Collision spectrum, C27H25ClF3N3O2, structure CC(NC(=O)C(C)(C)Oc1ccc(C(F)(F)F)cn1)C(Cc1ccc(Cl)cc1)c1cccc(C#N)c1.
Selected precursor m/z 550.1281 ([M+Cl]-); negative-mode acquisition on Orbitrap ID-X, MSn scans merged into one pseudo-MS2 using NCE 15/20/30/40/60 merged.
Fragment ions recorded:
66.9987 / 3, 94.9938 / 2, 102.0345 / 3 <C7H4N->, 114.9999 / 4, 142.0108 / 4 <C6H2F2NO->
162.0170 / 35 <C6H3F3NO->, 240.0594 / 2, 428.1142 / 6, 514.1495 / 19 <C27H24ClF3N3O2->, 550.1262 / 100
